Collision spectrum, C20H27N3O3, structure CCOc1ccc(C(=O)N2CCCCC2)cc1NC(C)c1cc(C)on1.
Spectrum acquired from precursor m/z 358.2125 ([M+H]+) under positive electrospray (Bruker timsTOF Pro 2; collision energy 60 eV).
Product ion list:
"69.0708","70" = C5H9+ / "80.0502","354" = C5H6N+ / "84.0815","54" = C5H10N+ / "106.0655","88" = C7H8N+ / "108.0449","767" = C6H6NO+ / "109.0522","195" = C6H7NO+ / "110.0603","93" = C6H8NO+ / "112.0762","69" = C6H10NO+ / "119.0369","56" / "133.0529","82" = C8H7NO+ / "134.0603","151" = C8H8NO+ / "136.0397","1000" / "162.0554","374" = C9H8NO2+ / "164.0710","376" = C9H10NO2+ / "201.0667","66" / "218.1055","318" = C12H14N2O2+ / "219.1130","214" = C12H15N2O2+ / "231.1133","85" = C13H15N2O2+ / "245.1292","115" = C14H17N2O2+ / "247.1446","223" = C14H19N2O2+
